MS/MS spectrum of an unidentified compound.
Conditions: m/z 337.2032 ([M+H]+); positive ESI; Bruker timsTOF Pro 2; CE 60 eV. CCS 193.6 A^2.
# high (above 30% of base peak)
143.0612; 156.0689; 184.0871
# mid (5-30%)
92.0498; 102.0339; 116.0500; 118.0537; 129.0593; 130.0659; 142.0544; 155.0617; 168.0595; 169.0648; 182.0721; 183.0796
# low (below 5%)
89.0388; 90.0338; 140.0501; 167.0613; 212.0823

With [M+H]+ as the ion type, we get M = 337.2032 - 1.0073 = 336.1959.
Candidates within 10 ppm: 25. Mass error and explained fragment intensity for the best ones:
C18H29N2O2P -2.2 ppm, 81%
C20H24N4O +2.7 ppm, 100%
C10H22F2N10O +3.9 ppm, 63%
C13H21FN10 +7.3 ppm, 95%
Given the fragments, C20H24N4O is the most plausible formula (+2.7 ppm; RDBE 11).
Peak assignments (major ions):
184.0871 C11H10N3+, loss of C9H15NO
183.0796 C13H11O+, loss of C7H14N4
169.0648 C12H9O+, loss of C8H16N4
156.0689 C10H8N2+, loss of C10H17N2O
155.0617 C10H7N2+, loss of C10H18N2O
143.0612 C9H7N2+, loss of C11H18N2O
142.0544 C9H6N2+, loss of C11H19N2O
116.0500 C8H6N+, loss of C12H19N3O
92.0498 C6H6N+, loss of C14H19N3O
Product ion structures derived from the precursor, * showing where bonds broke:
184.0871 *c1cccc(Nc2ccc(C)nn2)c1
92.0498 *Nc1cccc(*)c1
Taken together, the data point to Cc1ccc(Nc2cccc(C(=O)N3CCC3C3CCCC3)c2)nn1 (C20H24N4O).
